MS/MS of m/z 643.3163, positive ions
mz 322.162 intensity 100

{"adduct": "[2M+H]+", "formula": "C18H21F2NO2", "instrument": "Bruker timsTOF Pro 2", "collision_energy": "20 eV", "ccs": "251.8"}
